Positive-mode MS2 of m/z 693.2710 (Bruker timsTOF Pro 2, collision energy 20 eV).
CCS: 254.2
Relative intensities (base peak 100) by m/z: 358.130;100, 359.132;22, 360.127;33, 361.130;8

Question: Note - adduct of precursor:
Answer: [2M+Na]+
Question: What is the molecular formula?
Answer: C17H22ClN3O2
Question: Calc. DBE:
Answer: 8
